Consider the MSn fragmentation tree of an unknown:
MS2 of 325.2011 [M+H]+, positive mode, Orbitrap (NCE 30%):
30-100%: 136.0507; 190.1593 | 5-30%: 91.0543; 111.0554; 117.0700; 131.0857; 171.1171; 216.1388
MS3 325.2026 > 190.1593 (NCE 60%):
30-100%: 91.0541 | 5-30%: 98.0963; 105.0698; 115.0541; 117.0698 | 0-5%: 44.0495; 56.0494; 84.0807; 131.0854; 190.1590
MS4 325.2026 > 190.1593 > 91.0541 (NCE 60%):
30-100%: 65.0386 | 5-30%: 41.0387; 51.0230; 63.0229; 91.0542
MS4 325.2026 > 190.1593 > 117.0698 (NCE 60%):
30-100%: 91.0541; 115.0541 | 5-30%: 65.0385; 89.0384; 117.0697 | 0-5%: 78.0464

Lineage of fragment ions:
C19H25N4O+ -(C6H5N3O)-> C13H20N+ -(C6H13N)-> C7H7+
C19H25N4O+ -(C6H5N3O)-> C13H20N+ -(C4H11N)-> C9H9+
Formula: C19H24N4O
Smiles: c1cccc(CCC2CCN(C(=O)Nc3ccnnc3C)CC2)c1
